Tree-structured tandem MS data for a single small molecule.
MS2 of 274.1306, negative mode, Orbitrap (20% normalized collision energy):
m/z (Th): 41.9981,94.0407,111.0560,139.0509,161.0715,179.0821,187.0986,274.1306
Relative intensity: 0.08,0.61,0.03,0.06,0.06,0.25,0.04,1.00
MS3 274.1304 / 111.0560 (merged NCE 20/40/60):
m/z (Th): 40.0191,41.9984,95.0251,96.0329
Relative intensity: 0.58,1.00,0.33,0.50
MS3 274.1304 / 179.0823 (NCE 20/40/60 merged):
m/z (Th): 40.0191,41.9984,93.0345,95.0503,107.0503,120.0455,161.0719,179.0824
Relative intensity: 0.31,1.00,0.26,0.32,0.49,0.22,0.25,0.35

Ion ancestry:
C13H16N5O2-, minus C8H9N3O gives C5H7N2O-
C13H16N5O2-, minus C4H5N3 gives C9H11N2O2-
Question: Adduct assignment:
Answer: [M-H]-
Question: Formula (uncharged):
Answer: C13H17N5O2
Question: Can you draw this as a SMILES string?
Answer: Cc1noc(C2CC(O)C(CNc3cnccn3)C2)n1
Question: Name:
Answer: (1R,2R,4S)-4-(3-methyl-1,2,4-oxadiazol-5-yl)-2-{[(pyrazin-2-yl)amino]methyl}cyclopentan-1-ol
